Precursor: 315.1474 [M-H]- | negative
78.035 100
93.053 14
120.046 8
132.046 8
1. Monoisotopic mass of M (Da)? 316.1535
2. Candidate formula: C16H20N4O3
3. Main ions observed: 132.046 C8H6NO-, 78.035 C5H4N-
4. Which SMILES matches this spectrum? CC(Cc1c(C)nn(C)c1C)NC(=O)c1cccc(C(=O)O)n1
5. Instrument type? Bruker timsTOF Pro 2
6. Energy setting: 60 eV
7. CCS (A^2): 187.2
